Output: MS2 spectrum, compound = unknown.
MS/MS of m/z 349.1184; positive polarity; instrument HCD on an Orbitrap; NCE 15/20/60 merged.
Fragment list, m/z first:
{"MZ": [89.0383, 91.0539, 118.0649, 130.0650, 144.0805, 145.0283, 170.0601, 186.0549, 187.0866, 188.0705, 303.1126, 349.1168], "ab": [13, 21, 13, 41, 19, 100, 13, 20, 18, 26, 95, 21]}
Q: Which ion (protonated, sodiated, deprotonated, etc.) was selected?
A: [M+H]+
Q: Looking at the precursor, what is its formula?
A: C20H17N2O4+
Q: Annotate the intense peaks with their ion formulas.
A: 303.1126 C19H15N2O2+, 145.0283 C9H5O2+, 130.0650 C9H8N+
Q: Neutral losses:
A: CH2O2 (formic acid (or H2O + CO)) to 303.1126
Q: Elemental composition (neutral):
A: C20H16N2O4
Q: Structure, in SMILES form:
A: O=C(NC(Cc1c[nH]c2ccccc12)C(=O)O)c1cc2ccccc2o1
